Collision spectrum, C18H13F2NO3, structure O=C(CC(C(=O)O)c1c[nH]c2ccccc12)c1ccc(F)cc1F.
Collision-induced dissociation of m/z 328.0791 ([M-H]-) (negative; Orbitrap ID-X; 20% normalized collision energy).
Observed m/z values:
>30%: 116.0501 [C8H6N-]
5-30%: 264.0820 [C17H11FNO-]
<5%: 284.0882 [C17H12F2NO-] / 211.0206 / 163.0197 [C9H4FO2-] / 191.0144
